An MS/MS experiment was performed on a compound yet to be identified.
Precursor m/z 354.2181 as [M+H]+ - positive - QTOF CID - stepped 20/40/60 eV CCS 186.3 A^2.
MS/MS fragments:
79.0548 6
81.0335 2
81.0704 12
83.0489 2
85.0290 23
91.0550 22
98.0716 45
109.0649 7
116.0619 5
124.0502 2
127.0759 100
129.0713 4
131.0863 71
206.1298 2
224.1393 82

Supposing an [M+H]+ ion, M works out to 354.2181 - 1.0073 = 353.2108 Da.
Entry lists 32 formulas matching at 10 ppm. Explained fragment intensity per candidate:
C21H27N3O2 +1.4 ppm, 100%
C18H28FN3O3 -1.8 ppm, 100%
C14H24FN9O +5.8 ppm, 100%
Fragment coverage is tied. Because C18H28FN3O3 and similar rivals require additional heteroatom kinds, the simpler C21H27N3O2 is chosen (+1.4 ppm; RDBE 10).
Fragment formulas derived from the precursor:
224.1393 C11H18N3O2+, loss of C10H10
131.0863 C10H11+, loss of C11H17N3O2
127.0759 C7H11O2+, loss of C14H17N3
98.0716 C4H8N3+, loss of C17H20O2
85.0290 C4H5O2+, loss of C17H23N3
The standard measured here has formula C21H27N3O2 and structure Cc1cnn(C2CCCc3ccccc32)c1NC(=O)CCC1CCCO1.
